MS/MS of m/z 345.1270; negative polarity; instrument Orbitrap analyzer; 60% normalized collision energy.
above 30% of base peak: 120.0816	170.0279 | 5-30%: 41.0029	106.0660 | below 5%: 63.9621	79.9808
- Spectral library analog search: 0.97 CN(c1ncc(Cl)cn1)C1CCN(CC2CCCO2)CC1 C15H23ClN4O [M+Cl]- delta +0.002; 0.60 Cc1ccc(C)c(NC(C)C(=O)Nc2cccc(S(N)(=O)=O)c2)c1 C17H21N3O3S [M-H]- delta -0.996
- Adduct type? [M-H]-
- Chemical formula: C18H22N2O3S
- Proposed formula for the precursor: C18H21N2O3S-
- What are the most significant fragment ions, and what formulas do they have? 170.0279 C7H8NO2S-; 120.0816 C8H10N-; 106.0660 C7H8N-; 41.0029 C2HO-
- Can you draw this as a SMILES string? Cc1ccc(S(=O)(=O)NCCC(=O)Nc2c(C)cccc2C)cc1
